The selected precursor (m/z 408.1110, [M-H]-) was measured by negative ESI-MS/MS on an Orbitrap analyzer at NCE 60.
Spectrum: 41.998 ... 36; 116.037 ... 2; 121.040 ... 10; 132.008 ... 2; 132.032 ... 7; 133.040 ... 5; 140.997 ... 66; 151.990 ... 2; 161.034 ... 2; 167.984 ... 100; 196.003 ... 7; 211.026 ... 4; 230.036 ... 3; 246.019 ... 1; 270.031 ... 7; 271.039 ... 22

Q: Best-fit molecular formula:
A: C22H20ClN3O3
Q: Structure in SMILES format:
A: COc1ccc(NC(=O)C(Cc2ccccc2)NC(=O)c2cccnc2)cc1Cl
